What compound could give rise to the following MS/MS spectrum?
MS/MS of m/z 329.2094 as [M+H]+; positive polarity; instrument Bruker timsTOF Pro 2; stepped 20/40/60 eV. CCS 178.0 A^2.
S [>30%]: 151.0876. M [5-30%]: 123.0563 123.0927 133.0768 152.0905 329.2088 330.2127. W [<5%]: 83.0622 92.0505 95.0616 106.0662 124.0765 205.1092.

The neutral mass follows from [M+H]+ as 329.2094 - 1.0073 = 328.2021 Da.
Within 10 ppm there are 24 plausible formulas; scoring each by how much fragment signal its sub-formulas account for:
C14H25FN6O2 -0.5 ppm, 90%
C15H29N4O2P -2.1 ppm, 90%
C17H24N6O +2.9 ppm, 92%
C14H28N6OS -7.3 ppm, 90%
The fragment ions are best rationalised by C17H24N6O (delta +2.9 ppm, RDBE 9).
Proposed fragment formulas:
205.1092 C10H13N4O+, loss of C7H12N2
151.0876 C8H11N2O+, loss of C9H14N4
133.0768 C8H9N2+, loss of C9H16N4O
123.0927 C7H11N2+, loss of C10H14N4O
For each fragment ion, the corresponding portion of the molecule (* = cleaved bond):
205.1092 *C(=O)N1CCCC(c2ccnc(N)n2)C1
151.0876 *C(=O)c1cn(C)nc1C(C)C
123.0927 *c1cn(C)nc1C(C)C
Structure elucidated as CC(C)c1nn(C)cc1C(=O)N1CCCC(c2ccnc(N)n2)C1; its formula is C17H24N6O.
Configuration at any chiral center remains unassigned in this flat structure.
